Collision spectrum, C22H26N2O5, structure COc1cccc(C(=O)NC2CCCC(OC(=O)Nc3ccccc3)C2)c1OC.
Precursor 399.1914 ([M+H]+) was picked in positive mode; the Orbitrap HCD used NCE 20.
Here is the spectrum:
dominant (30-100%): 165.0545 [C9H9O3+], 262.1436 [C15H20NO3+] | intermediate (5-30%): 182.0811 [C9H12NO3+] | minor (0-5%): 280.1542 [C15H22NO4+], 399.1907 [C22H27N2O5+]
